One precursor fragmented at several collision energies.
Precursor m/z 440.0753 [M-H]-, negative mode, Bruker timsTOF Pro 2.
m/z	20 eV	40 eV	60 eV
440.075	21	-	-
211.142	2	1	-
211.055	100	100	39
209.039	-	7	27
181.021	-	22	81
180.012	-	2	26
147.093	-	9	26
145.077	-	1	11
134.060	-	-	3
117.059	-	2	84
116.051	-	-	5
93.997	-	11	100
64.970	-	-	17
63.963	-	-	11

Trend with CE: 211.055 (C9H11N2O2S-) dominant early, 93.997 (CH4NO2S-) dominant late.
Assign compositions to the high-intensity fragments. 211.055 C9H11N2O2S-; 181.021 C8H7NO2S-; 180.012 C8H6NO2S-; 147.093 C9H11N2-; 145.077 C9H9N2-; 117.059 C8H7N-; 93.997 CH4NO2S-; 64.970 HO2S-. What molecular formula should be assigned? C21H19N3O4S2. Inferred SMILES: CNS(=O)(=O)c1ccc2c(c1)N(C(=O)c1ccccc1NC(=O)c1cccs1)CC2. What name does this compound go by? N-{2-[6-(methylsulfamoyl)-2,3-dihydro-1H-indole-1-carbonyl]phenyl}thiophene-2-carboxamide.
